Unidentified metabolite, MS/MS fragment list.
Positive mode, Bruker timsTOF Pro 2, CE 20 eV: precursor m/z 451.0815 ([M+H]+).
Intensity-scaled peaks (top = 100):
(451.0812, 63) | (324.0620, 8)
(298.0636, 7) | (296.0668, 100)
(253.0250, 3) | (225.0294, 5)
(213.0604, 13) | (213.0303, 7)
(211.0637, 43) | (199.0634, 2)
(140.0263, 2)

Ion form [M+H]+; neutral M computed as 451.0815 - 1.0073 = 450.0742.
formula_candidates=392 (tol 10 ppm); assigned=C20H17ClF2N4O2S; error=+3.0 ppm; rdbe=13
Interpretation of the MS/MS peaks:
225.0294 C10H7F2N2S+, loss of C10H11ClN2O2
211.0637 C10H12ClN2O+, loss of C10H6F2N2OS
Which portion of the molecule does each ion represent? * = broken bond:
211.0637 *CN(C)CC(=O)Nc1ccccc1Cl
The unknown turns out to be 2-({[(2-chlorophenyl)carbamoyl]methyl}(methyl)amino)-N-[4-(3,4-difluorophenyl)-1,3-thiazol-2-yl]acetamide; its formula is C20H17ClF2N4O2S and its SMILES is CN(CC(=O)Nc1nc(-c2ccc(F)c(F)c2)cs1)CC(=O)Nc1ccccc1Cl.
Heads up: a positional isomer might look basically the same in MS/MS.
